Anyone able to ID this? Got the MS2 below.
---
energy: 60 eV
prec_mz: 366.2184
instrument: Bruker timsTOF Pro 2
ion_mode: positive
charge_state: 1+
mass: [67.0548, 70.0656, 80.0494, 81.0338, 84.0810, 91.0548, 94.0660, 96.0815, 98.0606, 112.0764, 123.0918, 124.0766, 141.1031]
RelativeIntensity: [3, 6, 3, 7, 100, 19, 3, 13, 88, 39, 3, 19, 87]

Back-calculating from [M+H]+, 366.2184 - 1.0073 yields a neutral mass of 365.2111 Da.
34 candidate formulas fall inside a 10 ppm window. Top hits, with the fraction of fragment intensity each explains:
C19H28FN3O3 -0.9 ppm, 99%
C22H27N3O2 +2.2 ppm, 99%
C12H25F2N9O2 +3.3 ppm, 99%
C17H27F4N3O +5.7 ppm, 99%
C15H24FN9O +6.4 ppm, 99%
Fragment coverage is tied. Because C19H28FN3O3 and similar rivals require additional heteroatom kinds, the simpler C22H27N3O2 is chosen (+2.2 ppm; RDBE 11).
With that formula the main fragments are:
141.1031 C7H13N2O+, loss of C15H15NO
124.0766 C7H10NO+, loss of C15H18N2O
112.0764 C6H10NO+, loss of C16H18N2O
98.0606 C5H8NO+, loss of C17H20N2O
96.0815 C6H10N+, loss of C16H18N2O2
91.0548 C7H7+, loss of C15H21N3O2; benzyl/tropylium
84.0810 C5H10N+, loss of C17H18N2O2; tetrahydropyridinium (piperidine type)
81.0338 C5H5O+, loss of C17H23N3O
70.0656 C4H8N+, loss of C18H20N2O2
Taken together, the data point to Cc1cccc(N(Cc2ccccc2)C(=O)CN2CCCC(C(N)=O)C2)c1 (C22H27N3O2).
